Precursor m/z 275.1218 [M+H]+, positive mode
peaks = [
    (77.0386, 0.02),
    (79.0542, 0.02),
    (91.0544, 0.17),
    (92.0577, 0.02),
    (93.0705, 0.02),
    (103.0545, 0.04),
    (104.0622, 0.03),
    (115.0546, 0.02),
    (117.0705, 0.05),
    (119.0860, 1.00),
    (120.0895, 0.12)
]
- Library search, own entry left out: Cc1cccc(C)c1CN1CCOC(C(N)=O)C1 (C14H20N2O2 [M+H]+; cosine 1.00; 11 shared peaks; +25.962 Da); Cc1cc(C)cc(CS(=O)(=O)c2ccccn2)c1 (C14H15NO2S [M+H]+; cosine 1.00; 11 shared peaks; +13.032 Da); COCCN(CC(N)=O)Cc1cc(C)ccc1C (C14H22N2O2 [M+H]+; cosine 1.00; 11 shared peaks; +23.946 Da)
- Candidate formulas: C15H18N2OS (+2.0 ppm), C14H20ClFO2 (+3.4 ppm), C12H16F2N2O3 (+5.9 ppm); 27 CHNOPSFCl formulas within 10 ppm
- What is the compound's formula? C15H18N2OS
- Formula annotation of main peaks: 119.0860 C9H11+, 117.0705 C9H9+, 104.0622 C8H8+, 103.0545 C8H7+, 91.0544 C7H7+
- Hallmark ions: 91.0544 = benzyl/tropylium, 77.0386 = phenyl
- Assigned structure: Cc1ccc(C)c(CSCc2nnc(C3CC3)o2)c1
- Instrument: Bruker timsTOF Pro 2
- Collision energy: 40 eV
- CCS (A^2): 159.8
